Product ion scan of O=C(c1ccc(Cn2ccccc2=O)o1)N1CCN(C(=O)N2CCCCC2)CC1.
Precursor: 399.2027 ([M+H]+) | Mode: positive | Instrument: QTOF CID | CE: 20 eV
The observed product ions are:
BIG PEAKS, > 30 %: 304.166
MID-SIZE PEAKS, 5–30 %: 109.029, 110.061, 112.077, 221.093, 399.203
SMALL PEAKS, ≤ 5 %: 193.098, 222.124
